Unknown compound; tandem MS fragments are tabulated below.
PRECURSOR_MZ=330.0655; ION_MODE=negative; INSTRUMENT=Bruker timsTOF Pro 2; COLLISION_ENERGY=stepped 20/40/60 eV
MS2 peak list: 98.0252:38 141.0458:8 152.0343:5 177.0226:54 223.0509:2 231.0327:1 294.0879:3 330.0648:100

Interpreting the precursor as [M-H]- gives M = 330.0655 + 1.0073, i.e. 331.0728 Da.
Got 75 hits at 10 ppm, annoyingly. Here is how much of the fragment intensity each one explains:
C9H14ClN9OS -0.8 ppm, 100%
C16H14ClN3O3 +1.2 ppm, 100%
C8H18ClN5O5S +3.2 ppm, 100%
C14H19ClNO4P -3.8 ppm, 100%
C11H15Cl2N7O +3.8 ppm, 100%
The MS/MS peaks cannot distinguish C16H14ClN3O3 from C11H15Cl2N7O. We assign C16H14ClN3O3 (+1.2 ppm error, RDBE 11).
Product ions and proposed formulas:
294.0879 C16H12N3O3-, loss of hydrogen chloride (ClH)
177.0226 C9H6ClN2-, loss of C7H7NO3
152.0343 C7H6NO3-, loss of C9H7ClN2
141.0458 C9H5N2-, loss of C7H8ClNO3
98.0252 C4H4NO2-, loss of C12H9ClN2O
Substructures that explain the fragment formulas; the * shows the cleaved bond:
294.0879 *c1cc(NC(=O)C(C)N2C(=O)CCC2=O)nc2ccccc12
177.0226 *Nc1cc(Cl)c2ccccc2n1
152.0343 *C(=O)C(C)N1C(=O)CCC1=O
141.0458 *Nc1cc(*)c2ccccc2n1
Conclusion: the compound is CC(C(=O)Nc1cc(Cl)c2ccccc2n1)N1C(=O)CCC1=O, formula C16H14ClN3O3.
